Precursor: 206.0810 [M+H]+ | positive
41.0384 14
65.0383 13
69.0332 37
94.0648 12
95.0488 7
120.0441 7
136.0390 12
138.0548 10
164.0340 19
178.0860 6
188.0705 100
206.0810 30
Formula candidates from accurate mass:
C11H11NO3 (-0.8 ppm), C6H12ClN5O (+3.3 ppm), C5H12N5O2P (+4.2 ppm); 4 CHNOPSFCl formulas within 5 ppm
State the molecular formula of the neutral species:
C11H11NO3
PRECURSOR_FORMULA:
C11H12NO3+
What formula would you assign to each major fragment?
188.0705 C11H10NO2+; 164.0340 C8H6NO3+; 69.0332 C4H5O+
Structure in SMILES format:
O=C(O)c1cccc(NC(=O)C2CC2)c1
Instrument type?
Orbitrap ID-X
Which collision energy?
merged NCE 20/30/60
